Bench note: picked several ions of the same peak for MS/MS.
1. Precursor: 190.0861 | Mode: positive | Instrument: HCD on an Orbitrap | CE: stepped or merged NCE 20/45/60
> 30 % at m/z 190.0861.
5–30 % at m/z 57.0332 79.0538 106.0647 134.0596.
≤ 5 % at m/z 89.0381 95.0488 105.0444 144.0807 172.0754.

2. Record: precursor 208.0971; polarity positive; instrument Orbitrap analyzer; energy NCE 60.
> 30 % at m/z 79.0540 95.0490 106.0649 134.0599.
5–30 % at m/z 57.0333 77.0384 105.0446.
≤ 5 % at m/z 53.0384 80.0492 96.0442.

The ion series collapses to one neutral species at 207.0894 from 190.0861 as [M+H-H2O]+, 207.0898 from 208.0971 as [M+H]+.
Molecular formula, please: C11H13NO3
Annotated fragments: from the [M+H-H2O]+ precursor, 134.0596 C8H8NO+; 106.0647 C7H8N+; 95.0488 C6H7O+; 79.0538 C6H7+; 57.0332 C3H5O+
Identify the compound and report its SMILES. CCC(=O)Nc1c(C)cccc1C(=O)O
